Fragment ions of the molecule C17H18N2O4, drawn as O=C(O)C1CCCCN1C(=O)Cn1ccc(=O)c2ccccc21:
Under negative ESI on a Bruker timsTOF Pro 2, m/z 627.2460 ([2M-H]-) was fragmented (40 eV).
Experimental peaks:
- TALL, > 30 %: 269.1297 [C16H17N2O2-]; 313.1192 [C17H17N2O4-]
- MEDIUM, 5–30 %: 128.0727 [C6H10NO2-]; 184.0403 [C11H6NO2-]; 295.1093 [C17H15N2O3-]
- SHORT, ≤ 5 %: 144.0451 [C9H6NO-]
